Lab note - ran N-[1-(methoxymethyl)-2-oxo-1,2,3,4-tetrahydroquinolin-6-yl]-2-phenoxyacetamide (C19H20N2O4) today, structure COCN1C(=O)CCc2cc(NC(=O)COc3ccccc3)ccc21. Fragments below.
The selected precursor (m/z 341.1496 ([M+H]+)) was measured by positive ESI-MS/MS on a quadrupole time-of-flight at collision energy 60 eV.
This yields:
77.0405(47)
119.0719(33)
130.0663(40)
143.0625(34)
145.0745(62)
146.0843(65)
170.0608(31)
187.0860(100)
Ion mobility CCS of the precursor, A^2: 190.2
